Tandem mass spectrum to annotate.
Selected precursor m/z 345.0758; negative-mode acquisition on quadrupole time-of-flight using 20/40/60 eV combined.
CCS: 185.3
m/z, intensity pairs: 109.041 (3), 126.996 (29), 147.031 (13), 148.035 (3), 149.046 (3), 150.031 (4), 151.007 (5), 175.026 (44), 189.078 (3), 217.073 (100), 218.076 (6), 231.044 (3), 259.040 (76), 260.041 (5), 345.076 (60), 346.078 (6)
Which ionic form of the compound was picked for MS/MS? [M-H]-. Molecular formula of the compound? C16H15ClN4O3. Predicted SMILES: CC(C)(Oc1ccc(Cl)cc1)C(=O)Nc1nnc(-c2ccoc2)[nH]1.
